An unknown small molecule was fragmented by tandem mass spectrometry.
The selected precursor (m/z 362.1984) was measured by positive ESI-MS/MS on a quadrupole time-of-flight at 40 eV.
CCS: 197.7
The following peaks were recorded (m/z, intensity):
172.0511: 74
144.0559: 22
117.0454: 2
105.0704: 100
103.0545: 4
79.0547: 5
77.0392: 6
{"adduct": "[M+H]+", "formula": "C21H23N5O", "smiles": "C1CN(Cc2ccccc2C)CCN1C(=O)c1ccc(-c2ncn[nH]2)cc1"}
